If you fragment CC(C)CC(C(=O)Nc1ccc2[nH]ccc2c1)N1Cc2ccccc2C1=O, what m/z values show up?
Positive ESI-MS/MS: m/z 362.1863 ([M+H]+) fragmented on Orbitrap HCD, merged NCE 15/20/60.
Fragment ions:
230.118 Th, 57 "C14H16NO2+"
202.122 Th, 100 "C13H16NO+"
160.076 Th, 31 "C10H10NO+"
146.060 Th, 68 "C9H8NO+"
134.060 Th, 6 "C8H8NO+"
119.049 Th, 3 "C8H7O+"
69.070 Th, 3 "C5H9+"
